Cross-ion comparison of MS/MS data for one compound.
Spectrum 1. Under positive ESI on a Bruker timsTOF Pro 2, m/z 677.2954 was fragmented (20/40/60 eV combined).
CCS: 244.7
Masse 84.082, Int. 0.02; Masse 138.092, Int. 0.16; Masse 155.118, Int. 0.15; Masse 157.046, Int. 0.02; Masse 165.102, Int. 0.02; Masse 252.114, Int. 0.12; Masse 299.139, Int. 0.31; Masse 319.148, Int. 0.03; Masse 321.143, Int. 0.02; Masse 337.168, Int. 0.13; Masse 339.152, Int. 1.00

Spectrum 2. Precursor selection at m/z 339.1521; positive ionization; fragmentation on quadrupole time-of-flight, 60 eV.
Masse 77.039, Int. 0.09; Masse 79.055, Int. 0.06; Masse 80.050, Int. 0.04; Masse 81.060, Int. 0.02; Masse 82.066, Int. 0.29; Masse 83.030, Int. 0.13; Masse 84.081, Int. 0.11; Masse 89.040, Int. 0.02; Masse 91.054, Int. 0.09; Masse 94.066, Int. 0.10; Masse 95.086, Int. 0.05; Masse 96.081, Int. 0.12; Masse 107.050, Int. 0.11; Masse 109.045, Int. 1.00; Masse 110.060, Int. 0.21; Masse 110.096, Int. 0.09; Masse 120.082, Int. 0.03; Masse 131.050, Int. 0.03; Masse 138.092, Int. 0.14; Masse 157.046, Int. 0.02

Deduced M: 338.1441 from 677.2954 as [2M+H]+; 338.1448 from 339.1521 as [M+H]+.
FORMULA	C17H20F2N2O3
FRAGMENTS	from the [M+H]+ precursor, 110.060 C6H8NO+, 109.045 C7H6F+, 96.081 C6H10N+, 84.081 C5H10N+, 82.066 C5H8N+
SMILES	c1ccc(OC(F)F)c(CC(=O)NC2CCC(=O)NC23CCC3)c1
